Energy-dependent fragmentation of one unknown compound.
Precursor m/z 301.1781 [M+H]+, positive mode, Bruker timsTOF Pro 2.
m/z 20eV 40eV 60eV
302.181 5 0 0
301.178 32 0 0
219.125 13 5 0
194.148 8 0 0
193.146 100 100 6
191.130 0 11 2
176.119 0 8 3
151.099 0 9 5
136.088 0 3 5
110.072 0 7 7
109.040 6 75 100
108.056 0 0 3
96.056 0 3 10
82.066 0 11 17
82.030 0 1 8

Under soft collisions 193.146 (C10H17N4+) leads; under hard collisions 109.040 (C5H5N2O+) leads.
Q: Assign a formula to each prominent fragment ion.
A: 219.125 C11H15N4O+; 193.146 C10H17N4+; 191.130 C10H15N4+; 109.040 C5H5N2O+; 96.056 C4H6N3+; 82.066 C5H8N+
Q: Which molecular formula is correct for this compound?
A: C15H20N6O
Q: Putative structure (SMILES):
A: Cc1[nH]ncc1C(=O)N1CCC(c2nncn2C2CC2)CC1
